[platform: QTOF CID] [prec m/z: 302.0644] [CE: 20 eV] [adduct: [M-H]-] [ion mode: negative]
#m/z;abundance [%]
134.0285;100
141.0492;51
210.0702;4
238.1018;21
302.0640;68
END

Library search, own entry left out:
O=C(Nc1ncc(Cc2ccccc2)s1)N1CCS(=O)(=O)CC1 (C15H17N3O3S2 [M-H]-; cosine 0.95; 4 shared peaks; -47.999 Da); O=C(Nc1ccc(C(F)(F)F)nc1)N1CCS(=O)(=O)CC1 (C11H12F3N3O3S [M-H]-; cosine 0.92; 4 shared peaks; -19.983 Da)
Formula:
C11H17N3O3S2
What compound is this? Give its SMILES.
CCCc1cnc(NC(=O)N2CCS(=O)(=O)CC2)s1
